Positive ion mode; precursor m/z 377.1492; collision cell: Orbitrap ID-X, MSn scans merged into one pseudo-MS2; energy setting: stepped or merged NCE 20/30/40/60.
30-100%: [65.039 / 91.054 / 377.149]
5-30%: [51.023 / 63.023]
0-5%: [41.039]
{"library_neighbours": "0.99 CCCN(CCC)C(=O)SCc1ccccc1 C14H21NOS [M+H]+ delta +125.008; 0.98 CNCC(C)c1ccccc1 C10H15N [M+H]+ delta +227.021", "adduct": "[M+H]+", "neutral_mass": "376.1423", "candidate_formulas": "C22H20N2O4 (-1.0 ppm), C14H25Cl2F3N4 (+2.9 ppm), C16H29N2O2PS2 (+3.0 ppm), C16H31Cl2FO2S (+3.6 ppm), C19H21FN2O5 (-4.1 ppm); 55 CHNOPSFCl formulas within 5 ppm", "formula": "C22H20N2O4", "smiles": "N(C(=O)c1cc(=O)c(OCc2ccccc2)cn1C)c1cccc(C(C)=O)c1"}
